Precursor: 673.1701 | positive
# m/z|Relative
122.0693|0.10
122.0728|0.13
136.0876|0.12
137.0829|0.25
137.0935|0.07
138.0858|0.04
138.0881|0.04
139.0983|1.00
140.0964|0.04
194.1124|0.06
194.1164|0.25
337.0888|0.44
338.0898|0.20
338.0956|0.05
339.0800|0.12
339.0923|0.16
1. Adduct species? [2M+H]+
2. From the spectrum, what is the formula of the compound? C15H17ClN4OS
3. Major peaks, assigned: 337.0888 C15H18ClN4OS+; 139.0983 C6H11N4+; 137.0829 C6H9N4+
4. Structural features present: amide; thioether; benzene ring; aryl chloride
5. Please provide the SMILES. n1nc2n(c1CNC(=O)C(C)Sc1ccc(Cl)cc1)CCC2
6. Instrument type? Bruker timsTOF Pro 2
7. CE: 60 eV
8. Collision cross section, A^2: 238.6
